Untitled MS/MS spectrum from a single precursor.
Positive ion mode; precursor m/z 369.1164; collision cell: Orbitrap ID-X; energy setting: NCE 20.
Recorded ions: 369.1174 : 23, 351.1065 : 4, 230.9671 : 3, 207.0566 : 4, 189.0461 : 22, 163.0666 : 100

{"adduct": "[M+H]+", "neutral_mass": "368.1085", "precursor_ion": "C19H15F2N4O2+", "fragments": "351.1065 C19H13F2N4O+, 207.0566 C10H8FN2O2+, 189.0461 C10H6FN2O+, 163.0666 C9H8FN2+", "neutral_losses": "H2O (water) to 351.1065", "formula": "C19H14F2N4O2", "rdbe": "14", "groups": "amide, benzene ring, pyrazole, aryl fluoride", "smiles": "C=CC(=O)Nc1cc(NC(=O)c2cnn(-c3ccccc3F)c2)ccc1F"}
